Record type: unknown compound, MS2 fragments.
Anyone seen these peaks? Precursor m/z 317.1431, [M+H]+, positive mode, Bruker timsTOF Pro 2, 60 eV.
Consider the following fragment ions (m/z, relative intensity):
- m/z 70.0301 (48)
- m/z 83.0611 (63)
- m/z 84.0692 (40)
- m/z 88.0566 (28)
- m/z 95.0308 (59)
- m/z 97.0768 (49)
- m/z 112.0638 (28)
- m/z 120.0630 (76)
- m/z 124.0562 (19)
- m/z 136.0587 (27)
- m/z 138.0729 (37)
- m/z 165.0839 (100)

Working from [M+H]+: M = 317.1431 - 1.0073 = 316.1358 Da.
Candidates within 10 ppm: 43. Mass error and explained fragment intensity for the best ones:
C13H21FN4O2S -3.5 ppm, 100%
C13H18F2N4O3 +3.6 ppm, 100%
C18H18F2N2O -9.2 ppm, 100%
NOTE: C13H18F2N4O3 and C18H18F2N2O tie on coverage -> reporting C13H18F2N4O3 (+3.6 ppm, RDBE 6)
The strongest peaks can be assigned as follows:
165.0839 C6H11F2N2O+, loss of C7H8N2O2
120.0630 C5H8F2N+, loss of C8H11N3O3
97.0768 C5H9N2+, loss of C8H10F2N2O3
95.0308 C3H5F2O+, loss of C10H14N4O2
83.0611 C4H7N2+, loss of C9H12F2N2O3
Substructure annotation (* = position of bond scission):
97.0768 *CN1CCN(*)CC1
95.0308 *CC(F)(F)CO
83.0611 *N1CCN(*)CC1
Structure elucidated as O=C(c1nc(C2CC2)no1)N1CCN(CC(F)(F)CO)CC1; its formula is C13H18F2N4O3.
